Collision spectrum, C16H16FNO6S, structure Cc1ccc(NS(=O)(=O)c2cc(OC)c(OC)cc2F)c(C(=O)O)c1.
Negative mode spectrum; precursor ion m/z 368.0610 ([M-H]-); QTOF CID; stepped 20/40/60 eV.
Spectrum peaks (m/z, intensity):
368.062 (100), 182.061 (50), 324.071 (43), 210.056 (43), 230.063 (25), 159.045 (24), 245.086 (14), 224.071 (5), 289.041 (5), 106.066 (5), 159.049 (4), 274.018 (4), 154.066 (3), 288.033 (2), 196.077 (2)
Ion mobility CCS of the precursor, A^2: 178.6
